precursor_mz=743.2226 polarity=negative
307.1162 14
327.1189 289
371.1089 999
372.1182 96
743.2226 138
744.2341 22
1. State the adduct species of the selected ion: [2M-H]-
2. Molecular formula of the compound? C16H21FN2O5S
3. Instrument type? Bruker timsTOF Pro 2
4. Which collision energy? 20 eV
5. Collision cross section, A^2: 260.5
